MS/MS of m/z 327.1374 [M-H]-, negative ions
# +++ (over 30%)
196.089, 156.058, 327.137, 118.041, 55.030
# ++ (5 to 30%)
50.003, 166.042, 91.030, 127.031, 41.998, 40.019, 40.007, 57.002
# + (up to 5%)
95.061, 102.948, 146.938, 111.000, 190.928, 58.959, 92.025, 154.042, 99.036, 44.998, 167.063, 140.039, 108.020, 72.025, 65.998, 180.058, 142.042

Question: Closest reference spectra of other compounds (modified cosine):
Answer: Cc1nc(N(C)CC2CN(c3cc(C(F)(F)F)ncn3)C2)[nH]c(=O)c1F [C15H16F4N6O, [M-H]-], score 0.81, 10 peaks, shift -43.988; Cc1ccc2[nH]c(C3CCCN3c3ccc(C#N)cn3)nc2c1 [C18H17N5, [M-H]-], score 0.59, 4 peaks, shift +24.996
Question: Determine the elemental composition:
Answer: C16H17FN6O
Question: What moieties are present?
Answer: nitrile; pyridine; pyrimidine; aryl fluoride
Question: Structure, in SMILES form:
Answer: Cc1nc(N(C)CC2CN(c3ccc(C#N)cn3)C2)[nH]c(=O)c1F
Question: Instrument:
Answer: Orbitrap ID-X, MSn scans merged into one pseudo-MS2
Question: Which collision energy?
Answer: stepped or merged NCE 20/40/45/60
